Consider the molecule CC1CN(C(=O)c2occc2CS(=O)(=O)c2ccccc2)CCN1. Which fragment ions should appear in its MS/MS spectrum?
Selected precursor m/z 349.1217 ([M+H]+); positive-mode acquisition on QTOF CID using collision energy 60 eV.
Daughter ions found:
81.0341 , 5
83.0610 , 11
97.0112 , 10
97.0767 , 28
98.0840 , 22
108.0209 , 2
109.0291 , 100
125.0062 , 13
127.0548 , 4
128.0630 , 9
129.0705 , 5
157.0654 , 4
Ion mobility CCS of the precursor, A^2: 176.2
